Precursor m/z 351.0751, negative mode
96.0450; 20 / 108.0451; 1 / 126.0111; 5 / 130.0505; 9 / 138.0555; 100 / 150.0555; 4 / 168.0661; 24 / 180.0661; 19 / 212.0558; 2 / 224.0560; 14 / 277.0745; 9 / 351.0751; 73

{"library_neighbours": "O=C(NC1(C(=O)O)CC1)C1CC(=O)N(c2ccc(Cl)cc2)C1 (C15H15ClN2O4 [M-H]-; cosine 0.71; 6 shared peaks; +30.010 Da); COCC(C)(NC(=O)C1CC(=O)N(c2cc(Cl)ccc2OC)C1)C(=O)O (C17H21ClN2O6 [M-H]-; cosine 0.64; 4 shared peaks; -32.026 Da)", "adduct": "[M-H]-", "formula": "C16H17ClN2O5", "precursor_ion": "C16H16ClN2O5-", "fragments": "168.0661 C8H10NO3-; 138.0555 C7H8NO2-; 96.0450 C5H6NO-", "smiles": "O=C(NC1(C(=O)O)CCOC1)C1CC(=O)N(c2ccccc2Cl)C1", "instrument": "Orbitrap ID-X", "collision_energy": "NCE 20%"}
